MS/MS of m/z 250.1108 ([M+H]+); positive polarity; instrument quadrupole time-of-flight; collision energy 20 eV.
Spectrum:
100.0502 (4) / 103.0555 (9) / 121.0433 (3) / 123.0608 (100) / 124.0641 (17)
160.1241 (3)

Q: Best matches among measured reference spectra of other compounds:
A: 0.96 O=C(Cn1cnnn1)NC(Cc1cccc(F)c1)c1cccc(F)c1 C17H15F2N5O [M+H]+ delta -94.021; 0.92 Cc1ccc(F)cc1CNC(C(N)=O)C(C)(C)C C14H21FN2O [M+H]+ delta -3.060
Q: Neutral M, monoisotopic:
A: 249.1026
Q: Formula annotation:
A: C11H12FN5O
Q: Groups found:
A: amide; benzene ring; aryl fluoride
Q: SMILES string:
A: CC(NC(=O)Cn1cnnn1)c1ccc(F)cc1
Q: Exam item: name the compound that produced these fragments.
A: N-[1-(4-fluorophenyl)ethyl]-2-(1H-1,2,3,4-tetrazol-1-yl)acetamide
